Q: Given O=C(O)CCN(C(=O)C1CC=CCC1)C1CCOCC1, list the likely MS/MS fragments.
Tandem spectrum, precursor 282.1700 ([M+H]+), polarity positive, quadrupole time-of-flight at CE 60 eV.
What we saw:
81.0698 (100, C6H9+), 79.0543 (78, C6H7+), 77.0389 (13, C6H5+), 70.0651 (7, C4H8N+), 67.0532 (5, C5H7+)
Collision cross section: 164.2
